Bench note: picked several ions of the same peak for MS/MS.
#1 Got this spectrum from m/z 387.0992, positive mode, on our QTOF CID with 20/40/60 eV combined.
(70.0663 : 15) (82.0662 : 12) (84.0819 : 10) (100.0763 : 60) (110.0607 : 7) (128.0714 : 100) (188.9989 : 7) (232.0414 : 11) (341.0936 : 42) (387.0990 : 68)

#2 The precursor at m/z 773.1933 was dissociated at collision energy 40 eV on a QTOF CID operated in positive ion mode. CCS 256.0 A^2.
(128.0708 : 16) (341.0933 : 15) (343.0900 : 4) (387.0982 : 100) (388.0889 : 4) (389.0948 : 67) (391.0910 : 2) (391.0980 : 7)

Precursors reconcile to 386.0919 from 387.0992 as [M+H]+; 386.0930 from 773.1933 as [2M+H]+.
Formula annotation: C16H20Cl2N4O3. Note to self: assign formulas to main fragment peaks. from the [M+H]+ precursor, 341.0936 C15H19Cl2N4O+; 128.0714 C6H10NO2+; 100.0763 C5H10NO+; 82.0662 C5H8N+; 70.0663 C4H8N+. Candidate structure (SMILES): O=C(O)C1CCCN1CC(=O)N1CCN(c2ncc(Cl)cc2Cl)CC1.
